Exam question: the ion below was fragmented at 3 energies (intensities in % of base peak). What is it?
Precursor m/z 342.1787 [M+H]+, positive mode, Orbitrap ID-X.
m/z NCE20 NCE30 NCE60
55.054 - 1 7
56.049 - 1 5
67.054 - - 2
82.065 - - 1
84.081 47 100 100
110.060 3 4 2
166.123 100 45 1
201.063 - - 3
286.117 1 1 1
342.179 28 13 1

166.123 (C10H16NO+) is most intense at low collision energy but is overtaken by 84.081 (C5H10N+) at high collision energy.
Assign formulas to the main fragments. 166.123 C10H16NO+; 84.081 C5H10N+
What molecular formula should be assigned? C17H22F3N3O
Report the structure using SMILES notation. CN(c1ncccc1C(F)(F)F)C1CCCN(C(=O)CC2CC2)C1
What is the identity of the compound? 2-cyclopropyl-1-(3-{methyl[3-(trifluoromethyl)pyridin-2-yl]amino}piperidin-1-yl)ethan-1-one
